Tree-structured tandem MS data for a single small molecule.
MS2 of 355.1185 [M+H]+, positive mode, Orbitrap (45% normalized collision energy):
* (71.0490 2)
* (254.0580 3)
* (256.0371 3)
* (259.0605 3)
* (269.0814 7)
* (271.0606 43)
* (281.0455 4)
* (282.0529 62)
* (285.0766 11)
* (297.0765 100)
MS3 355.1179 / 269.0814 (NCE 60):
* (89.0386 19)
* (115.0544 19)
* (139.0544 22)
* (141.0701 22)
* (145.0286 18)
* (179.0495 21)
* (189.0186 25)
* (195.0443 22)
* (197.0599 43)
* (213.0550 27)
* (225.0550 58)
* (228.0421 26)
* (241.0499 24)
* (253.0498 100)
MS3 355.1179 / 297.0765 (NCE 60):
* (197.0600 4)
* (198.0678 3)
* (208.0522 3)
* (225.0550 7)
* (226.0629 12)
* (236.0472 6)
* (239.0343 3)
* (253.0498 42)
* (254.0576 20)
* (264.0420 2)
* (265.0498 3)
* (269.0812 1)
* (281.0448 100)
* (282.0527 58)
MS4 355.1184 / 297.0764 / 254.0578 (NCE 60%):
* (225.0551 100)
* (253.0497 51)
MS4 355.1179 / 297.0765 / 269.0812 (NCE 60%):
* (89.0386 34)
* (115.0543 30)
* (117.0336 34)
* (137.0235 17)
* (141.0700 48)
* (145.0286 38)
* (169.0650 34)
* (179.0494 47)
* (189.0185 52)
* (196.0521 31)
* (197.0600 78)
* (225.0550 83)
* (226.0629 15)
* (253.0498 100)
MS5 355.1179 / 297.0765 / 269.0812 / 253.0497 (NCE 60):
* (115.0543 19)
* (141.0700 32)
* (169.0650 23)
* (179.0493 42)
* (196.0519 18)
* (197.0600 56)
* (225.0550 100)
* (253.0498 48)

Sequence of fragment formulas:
C20H19O6+, minus C4H6O2 gives C16H13O4+
C20H19O6+, minus C3H6O gives C17H13O5+, minus C2H3O gives C15H10O4+
C20H19O6+, minus C3H6O gives C17H13O5+, minus CO gives C16H13O4+, minus CH4 gives C15H9O4+
FORMULA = C20H18O6
NAME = Chaetoxanthone B
SMILES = COc1cccc2oc3cc4c(c(O)c3c(=O)c12)C1CCCC(C)(O4)O1
